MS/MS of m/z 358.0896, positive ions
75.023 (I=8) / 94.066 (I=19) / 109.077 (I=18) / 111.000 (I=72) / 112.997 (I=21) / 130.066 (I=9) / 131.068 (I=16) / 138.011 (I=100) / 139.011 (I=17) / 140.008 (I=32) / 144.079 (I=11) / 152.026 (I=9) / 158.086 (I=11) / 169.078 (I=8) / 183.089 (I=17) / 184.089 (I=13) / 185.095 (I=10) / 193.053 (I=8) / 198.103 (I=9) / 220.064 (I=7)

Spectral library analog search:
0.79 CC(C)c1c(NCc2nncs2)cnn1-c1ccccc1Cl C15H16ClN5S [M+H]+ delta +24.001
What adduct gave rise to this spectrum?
[M+H]+
Predicted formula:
C17H16ClN5S
Note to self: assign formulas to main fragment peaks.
220.064 C11H11ClN3+; 198.103 C12H12N3+; 185.095 C11H11N3+; 111.000 C6H4Cl+; 109.077 C6H9N2+; 94.066 C6H8N+; 75.023 C6H3+
Putative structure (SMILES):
CC(C)c1c(NCc2nc(C#N)cs2)cnn1-c1ccccc1Cl
MS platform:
Bruker timsTOF Pro 2
Collision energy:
60 eV
CCS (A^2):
182.6
